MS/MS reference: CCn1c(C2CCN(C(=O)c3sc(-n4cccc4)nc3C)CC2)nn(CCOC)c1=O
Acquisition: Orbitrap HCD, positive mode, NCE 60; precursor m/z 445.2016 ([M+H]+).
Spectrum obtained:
mass=163.033 | intensity=100
mass=191.028 | intensity=77
mass=122.006 | intensity=50
mass=119.060 | intensity=18
mass=70.995 | intensity=17
mass=178.098 | intensity=4
mass=223.119 | intensity=2
mass=152.119 | intensity=2
mass=249.135 | intensity=2
